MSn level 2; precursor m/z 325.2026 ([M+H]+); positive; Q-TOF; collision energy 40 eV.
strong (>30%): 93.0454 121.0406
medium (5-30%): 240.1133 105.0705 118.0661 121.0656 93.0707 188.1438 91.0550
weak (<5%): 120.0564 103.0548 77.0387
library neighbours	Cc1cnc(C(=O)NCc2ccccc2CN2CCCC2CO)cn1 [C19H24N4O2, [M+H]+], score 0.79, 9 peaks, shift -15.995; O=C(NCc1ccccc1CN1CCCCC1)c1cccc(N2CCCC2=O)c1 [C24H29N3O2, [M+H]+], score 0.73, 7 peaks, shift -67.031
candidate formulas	C19H24N4O (+1.0 ppm), C18H29ClN2O (-4.7 ppm), C13H29ClN4O3 (+7.7 ppm), C11H25FN6O4 (+9.8 ppm); 25 CHNOPSFCl formulas within 10 ppm
formula	C19H24N4O
fragments	240.1133 C14H14N3O+; 121.0406 C6H5N2O+; 118.0661 C8H8N+; 105.0705 C8H9+; 93.0454 C5H5N2+
smiles	Cc1cnc(C(=O)NCc2ccccc2CN2CCCCC2)cn1
